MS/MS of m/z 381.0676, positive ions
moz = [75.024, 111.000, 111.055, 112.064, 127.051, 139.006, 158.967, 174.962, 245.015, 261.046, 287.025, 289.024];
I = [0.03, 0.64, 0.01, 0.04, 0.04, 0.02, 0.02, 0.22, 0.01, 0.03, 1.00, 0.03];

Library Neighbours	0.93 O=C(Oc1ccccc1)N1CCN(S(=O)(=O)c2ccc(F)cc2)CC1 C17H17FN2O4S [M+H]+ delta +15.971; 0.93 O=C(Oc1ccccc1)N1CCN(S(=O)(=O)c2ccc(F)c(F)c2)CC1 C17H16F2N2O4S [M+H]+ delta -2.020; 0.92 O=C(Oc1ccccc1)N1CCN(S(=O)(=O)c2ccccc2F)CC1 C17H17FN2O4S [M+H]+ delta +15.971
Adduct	[M+H]+
Formula	C17H17ClN2O4S
Precursor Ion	C17H18ClN2O4S+
Fragments	287.025 C11H12ClN2O3S+; 174.962 C6H4ClO2S+; 127.051 C5H7N2O2+; 112.064 C5H8N2O+; 111.000 C6H4Cl+; 75.024 C6H3+
Smiles	c1ccccc1OC(=O)N1CCN(S(=O)(=O)c2cccc(Cl)c2)CC1
Instrument	Bruker timsTOF Pro 2
Collision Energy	stepped 20/40/60 eV
Ccs	187.1
